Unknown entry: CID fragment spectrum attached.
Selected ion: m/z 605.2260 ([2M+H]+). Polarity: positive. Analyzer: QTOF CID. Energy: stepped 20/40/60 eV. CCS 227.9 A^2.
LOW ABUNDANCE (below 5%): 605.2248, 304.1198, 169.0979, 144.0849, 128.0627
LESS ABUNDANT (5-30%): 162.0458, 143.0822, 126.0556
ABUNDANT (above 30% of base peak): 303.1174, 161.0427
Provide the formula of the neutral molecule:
C16H18N2O2S
Predicted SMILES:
CC(NC(=O)C1CCNC(=O)C1)c1cc2ccccc2s1
